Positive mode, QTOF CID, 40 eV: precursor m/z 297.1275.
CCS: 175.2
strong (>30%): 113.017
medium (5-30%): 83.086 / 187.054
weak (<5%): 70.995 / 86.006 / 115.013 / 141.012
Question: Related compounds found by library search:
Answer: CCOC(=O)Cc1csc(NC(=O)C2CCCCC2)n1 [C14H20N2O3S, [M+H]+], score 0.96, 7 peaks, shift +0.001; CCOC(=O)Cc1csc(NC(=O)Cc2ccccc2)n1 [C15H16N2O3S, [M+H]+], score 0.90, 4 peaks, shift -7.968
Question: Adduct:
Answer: [M+H]+
Question: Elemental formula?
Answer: C14H20N2O3S
Question: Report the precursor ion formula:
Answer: C14H21N2O3S+
Question: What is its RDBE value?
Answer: 6
Question: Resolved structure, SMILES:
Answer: CCOC(=O)Cc1csc(NC(=O)CC2CCCC2)n1
